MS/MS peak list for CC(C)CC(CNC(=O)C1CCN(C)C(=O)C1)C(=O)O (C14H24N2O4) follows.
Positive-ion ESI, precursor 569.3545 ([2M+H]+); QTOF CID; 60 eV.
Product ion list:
169.1022 | 24
169.0963 | 64
142.0752 | 28 C6H10N2O2+
141.0681 | 23
140.0714 | 1000 C7H10NO2+
139.0886 | 138 C7H11N2O+
112.0776 | 34 C6H10NO+
111.0810 | 296 C7H11O+
93.0701 | 202 C7H9+
CCS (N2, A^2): 234.6
